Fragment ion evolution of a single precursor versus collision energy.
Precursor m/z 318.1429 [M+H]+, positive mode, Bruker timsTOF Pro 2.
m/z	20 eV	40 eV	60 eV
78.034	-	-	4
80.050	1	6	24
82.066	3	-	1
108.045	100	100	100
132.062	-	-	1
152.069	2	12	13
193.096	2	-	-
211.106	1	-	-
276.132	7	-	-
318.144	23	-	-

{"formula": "C14H18F3N3O2", "smiles": "CC(=O)N1CC(NC(=O)c2[nH]ccc2C)CCC1C(F)(F)F"}
